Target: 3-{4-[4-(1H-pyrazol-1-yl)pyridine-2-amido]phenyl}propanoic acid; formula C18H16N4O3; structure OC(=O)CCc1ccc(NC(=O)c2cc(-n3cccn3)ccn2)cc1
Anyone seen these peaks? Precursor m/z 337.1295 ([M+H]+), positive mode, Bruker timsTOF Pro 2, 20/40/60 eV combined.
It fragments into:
76.0189   160 C5H2N+
117.0455   65
144.0561   1000 C8H6N3+
172.0510   120 C9H6N3O+
190.0620   103
277.1086   102 C16H13N4O+
319.1194   537 C18H15N4O2+
337.1298   651 C18H17N4O3+
CCS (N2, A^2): 187.1
